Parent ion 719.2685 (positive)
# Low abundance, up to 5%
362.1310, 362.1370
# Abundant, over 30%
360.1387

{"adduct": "[2M+H]+", "neutral_mass": "359.1304", "formula": "C18H21N3O3S", "rdbe": "10", "instrument": "Bruker timsTOF Pro 2", "collision_energy": "20 eV", "ccs": "254.3"}
